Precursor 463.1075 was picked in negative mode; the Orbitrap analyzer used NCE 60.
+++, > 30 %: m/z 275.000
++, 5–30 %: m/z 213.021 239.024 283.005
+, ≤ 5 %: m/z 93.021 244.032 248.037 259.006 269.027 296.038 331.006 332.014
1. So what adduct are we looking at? [M-H]-
2. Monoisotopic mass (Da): 464.1151
3. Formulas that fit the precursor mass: C18H18ClF5N6O (-0.6 ppm), C20H18F2N4O7 (+0.9 ppm), C17H19F3N4O8 (-1.6 ppm), C24H21N2O6P (+2.3 ppm), C18H15F3N8O4 (-4.4 ppm); 193 CHNOPSFCl formulas within 5 ppm
4. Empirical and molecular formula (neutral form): C18H18ClF5N6O
5. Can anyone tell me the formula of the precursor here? C18H17ClF5N6O-
6. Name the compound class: Organoheterocyclic compounds > Diazines > Pyrimidines and pyrimidine derivatives
7. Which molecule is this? Cevipabulin
8. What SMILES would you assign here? CNCCCOc1cc(F)c(-c2c(Cl)nc3ncnn3c2NC(C)C(F)(F)F)c(F)c1
